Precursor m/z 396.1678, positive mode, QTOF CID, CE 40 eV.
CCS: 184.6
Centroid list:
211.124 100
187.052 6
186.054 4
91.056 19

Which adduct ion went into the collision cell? [M+Na]+. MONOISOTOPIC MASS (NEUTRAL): 373.1790. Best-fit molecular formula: C23H23N3O2. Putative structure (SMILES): O=C(NC1CCCc2c1cnn2Cc1ccccc1)C1Cc2ccccc2O1.
